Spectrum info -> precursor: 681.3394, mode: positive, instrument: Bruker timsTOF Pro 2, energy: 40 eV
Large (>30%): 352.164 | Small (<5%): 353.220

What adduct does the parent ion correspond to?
[2M+Na]+
What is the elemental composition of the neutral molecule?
C18H23N3O3
